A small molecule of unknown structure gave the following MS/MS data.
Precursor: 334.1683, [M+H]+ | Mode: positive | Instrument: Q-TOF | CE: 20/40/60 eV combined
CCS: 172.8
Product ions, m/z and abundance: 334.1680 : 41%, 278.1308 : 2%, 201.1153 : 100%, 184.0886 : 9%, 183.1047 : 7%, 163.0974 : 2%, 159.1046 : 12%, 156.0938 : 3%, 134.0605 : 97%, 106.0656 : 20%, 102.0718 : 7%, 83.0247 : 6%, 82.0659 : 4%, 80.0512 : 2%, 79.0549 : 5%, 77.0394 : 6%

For [M+H]+ the neutral molecule weighs 334.1683 - 1.0073 = 333.1610.
Taking C16H20FN5O2 from the 36 candidates at 10 ppm (+2.8 ppm error, RDBE 9).
Assigned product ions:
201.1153 C8H14FN4O+, loss of C8H7NO
184.0886 C8H11FN3O+, loss of C8H10N2O
183.1047 C8H12FN4+, loss of C8H9NO2
159.1046 C6H12FN4+, loss of C10H9NO2
134.0605 C8H8NO+, loss of C8H13FN4O
106.0656 C7H8N+, loss of C9H13FN4O2
102.0718 C5H9FN+, loss of C11H12N4O2
82.0659 C5H8N+, loss of C11H13FN4O2
This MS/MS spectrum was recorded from C1C(F)CN(c2nnc(C)o2)C1CNC(=O)Cc1ccc(C)nc1, which has the formula C16H20FN5O2.
